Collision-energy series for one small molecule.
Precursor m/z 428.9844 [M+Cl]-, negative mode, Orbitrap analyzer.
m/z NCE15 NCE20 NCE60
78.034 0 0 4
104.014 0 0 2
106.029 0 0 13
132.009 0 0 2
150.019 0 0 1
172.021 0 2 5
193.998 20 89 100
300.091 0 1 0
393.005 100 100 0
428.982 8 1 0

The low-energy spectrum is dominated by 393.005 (C15H7ClF5N2O3-), the high-energy spectrum by 193.998 (C7H4ClF3N-).
Q: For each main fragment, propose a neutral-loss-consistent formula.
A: 393.005 C15H7ClF5N2O3-, 193.998 C7H4ClF3N-, 106.029 C6H4NO-
Q: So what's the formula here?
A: C15H8ClF5N2O3
Q: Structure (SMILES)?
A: O=C(Nc1ccc2c(c1)OC(F)(F)O2)Nc1ccc(Cl)c(C(F)(F)F)c1
